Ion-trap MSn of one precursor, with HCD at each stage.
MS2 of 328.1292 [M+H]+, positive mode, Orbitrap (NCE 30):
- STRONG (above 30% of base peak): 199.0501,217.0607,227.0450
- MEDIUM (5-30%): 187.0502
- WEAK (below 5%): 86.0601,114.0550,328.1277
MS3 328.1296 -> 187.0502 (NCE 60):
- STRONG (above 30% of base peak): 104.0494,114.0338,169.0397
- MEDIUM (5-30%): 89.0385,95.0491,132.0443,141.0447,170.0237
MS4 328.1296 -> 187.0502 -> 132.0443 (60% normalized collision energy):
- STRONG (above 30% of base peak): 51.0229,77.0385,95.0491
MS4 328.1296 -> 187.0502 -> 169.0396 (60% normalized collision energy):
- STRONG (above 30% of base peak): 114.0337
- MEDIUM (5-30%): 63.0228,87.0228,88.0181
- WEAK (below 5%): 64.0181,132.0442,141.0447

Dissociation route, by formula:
C17H18N3O4+ -(C7H11NO2)-> C10H7N2O2+ -(C2HNO)-> C8H6NO+
C17H18N3O4+ -(C7H11NO2)-> C10H7N2O2+ -(H2O)-> C10H5N2O+
FORMULA	C17H17N3O4
SMILES	O=C(Cn1cnc2c(oc3ccccc32)c1=O)NC1CCOCC1
